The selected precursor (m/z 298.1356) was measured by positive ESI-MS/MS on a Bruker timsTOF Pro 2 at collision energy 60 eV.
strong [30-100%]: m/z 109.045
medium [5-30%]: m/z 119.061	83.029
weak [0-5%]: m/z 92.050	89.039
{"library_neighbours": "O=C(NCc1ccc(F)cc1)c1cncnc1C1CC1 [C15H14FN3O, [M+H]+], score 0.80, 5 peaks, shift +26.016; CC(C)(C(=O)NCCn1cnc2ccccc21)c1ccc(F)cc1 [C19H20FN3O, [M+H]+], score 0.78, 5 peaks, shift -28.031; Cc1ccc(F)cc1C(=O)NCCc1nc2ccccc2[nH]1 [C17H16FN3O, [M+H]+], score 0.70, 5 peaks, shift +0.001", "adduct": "[M+H]+", "candidate_formulas": "C17H16FN3O (+2.0 ppm), C7H14F3N9O (+3.3 ppm), C12H22F2NO3P (-7.4 ppm); 27 CHNOPSFCl formulas within 10 ppm", "formula": "C17H16FN3O", "fragments": "119.061 C7H7N2+; 109.045 C7H6F+", "groups": "amide; benzene ring; imidazole; aryl fluoride", "smiles": "O=C(Cc1ccccc1F)NCCn1cnc2ccccc21"}
